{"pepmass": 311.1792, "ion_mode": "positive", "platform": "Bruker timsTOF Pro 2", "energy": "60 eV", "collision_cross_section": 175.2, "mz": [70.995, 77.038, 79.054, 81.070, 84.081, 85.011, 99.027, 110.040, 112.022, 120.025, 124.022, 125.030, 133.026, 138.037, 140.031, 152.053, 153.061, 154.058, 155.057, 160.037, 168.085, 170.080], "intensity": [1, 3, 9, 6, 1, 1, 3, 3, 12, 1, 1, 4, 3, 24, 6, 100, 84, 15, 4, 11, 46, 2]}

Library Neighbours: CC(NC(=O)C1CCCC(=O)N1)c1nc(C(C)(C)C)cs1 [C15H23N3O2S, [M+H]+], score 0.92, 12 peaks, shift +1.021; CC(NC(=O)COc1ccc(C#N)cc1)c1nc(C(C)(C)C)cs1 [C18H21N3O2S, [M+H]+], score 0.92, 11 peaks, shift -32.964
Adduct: [M+H]+
Formula: C16H26N2O2S
Fragments: 168.085 C9H14NS+, 153.061 C8H11NS+, 152.053 C8H10NS+, 138.037 C7H8NS+, 112.022 C5H6NS+
Smiles: CC(NC(=O)CC(C)(O)C1CC1)c1nc(C(C)(C)C)cs1
